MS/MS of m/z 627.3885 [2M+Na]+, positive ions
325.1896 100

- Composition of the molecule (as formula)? C18H26N2O2
- Instrument: Bruker timsTOF Pro 2
- Energy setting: 20/40/60 eV combined
- CCS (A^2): 256.6
